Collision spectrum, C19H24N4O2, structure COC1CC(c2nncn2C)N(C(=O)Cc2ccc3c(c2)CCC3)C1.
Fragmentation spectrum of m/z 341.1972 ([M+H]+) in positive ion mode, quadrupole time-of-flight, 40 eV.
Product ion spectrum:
Product m/z | RelativeIntensity | Annotation
68.050 | 11 | C4H6N+
84.056 | 100 | C3H6N3+
91.055 | 4 | C7H7+
100.076 | 97 | C5H10NO+
131.086 | 46 | C10H11+
183.125 | 5 | C8H15N4O+
198.128 | 4 | C14H16N+
226.124 | 5 | C15H16NO+
